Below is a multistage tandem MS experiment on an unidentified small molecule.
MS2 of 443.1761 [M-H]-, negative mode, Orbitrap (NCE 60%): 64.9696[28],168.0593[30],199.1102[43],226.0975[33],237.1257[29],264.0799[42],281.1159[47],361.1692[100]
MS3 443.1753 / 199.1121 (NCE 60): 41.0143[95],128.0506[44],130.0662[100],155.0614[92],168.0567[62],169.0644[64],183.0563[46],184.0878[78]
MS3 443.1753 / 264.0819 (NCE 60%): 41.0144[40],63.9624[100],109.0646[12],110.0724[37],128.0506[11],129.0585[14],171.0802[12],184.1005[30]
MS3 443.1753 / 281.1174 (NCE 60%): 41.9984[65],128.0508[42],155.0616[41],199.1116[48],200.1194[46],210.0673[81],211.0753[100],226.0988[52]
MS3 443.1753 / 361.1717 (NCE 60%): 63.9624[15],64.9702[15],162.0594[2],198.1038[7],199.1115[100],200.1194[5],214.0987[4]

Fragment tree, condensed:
C22H27N4O4S-, minus C4H2O2 gives C18H25N4O2S-
Question: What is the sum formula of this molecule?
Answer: C22H28N4O4S
Question: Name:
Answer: 3-[3-(AZEPANE-1-SULFONYL)-4-METHYLPHENYL]-2-ETHYL-4H,5H,6H,7H,8H-PYRAZOLO[1,5-A][1,3]DIAZEPINE-5,8-DIONE
Question: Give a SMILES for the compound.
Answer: CCc1nn2c(c1-c1ccc(C)c(S(=O)(=O)N3CCCCCC3)c1)NC(=O)CCC2=O
